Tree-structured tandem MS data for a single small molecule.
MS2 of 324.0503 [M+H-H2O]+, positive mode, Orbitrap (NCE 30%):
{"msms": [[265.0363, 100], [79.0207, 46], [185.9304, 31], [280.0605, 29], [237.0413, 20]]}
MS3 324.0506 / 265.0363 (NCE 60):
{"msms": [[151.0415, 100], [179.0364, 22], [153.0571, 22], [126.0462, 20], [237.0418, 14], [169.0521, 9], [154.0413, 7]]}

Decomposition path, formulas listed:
C17H10NO6+, minus C2H3O2 gives C15H7NO4+
Formula	C17H11NO7
Smiles	COc1cccc2c1cc([N+](=O)[O-])c1c(C(=O)O)cc3c(c12)OCO3
Name	Aristolochic acid
Reported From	Aristolochia kaempferi, Aristolochia mollissima, Aristolochia manshuriensis and others
